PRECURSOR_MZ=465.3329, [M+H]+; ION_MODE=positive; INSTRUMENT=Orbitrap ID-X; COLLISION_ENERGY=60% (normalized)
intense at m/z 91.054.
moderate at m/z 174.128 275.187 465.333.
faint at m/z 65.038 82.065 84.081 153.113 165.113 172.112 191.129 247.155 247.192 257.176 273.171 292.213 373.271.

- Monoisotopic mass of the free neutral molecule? 464.3264
- Annotated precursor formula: C27H41N6O+
- Top-ranked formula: C27H40N6O
- Propose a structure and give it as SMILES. CCCNc1cc(N2CCC(CCC(=O)NC3CCN(Cc4ccccc4)CC3)CC2)ncn1
